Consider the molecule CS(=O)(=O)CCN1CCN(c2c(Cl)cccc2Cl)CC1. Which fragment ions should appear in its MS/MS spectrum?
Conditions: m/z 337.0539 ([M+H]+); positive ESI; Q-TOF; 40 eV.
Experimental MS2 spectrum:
strong (>30%): 188.0032 [C8H8Cl2N+] 200.0034 [C9H8Cl2N+] 228.0220 243.0455 [C11H13Cl2N2+]
medium (5-30%): 70.0659 [C4H8N+] 84.0813 [C5H10N+] 150.0594 [C5H12NO2S+] 153.0345 171.9716 [C7H4Cl2N+]
Collision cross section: 173.3
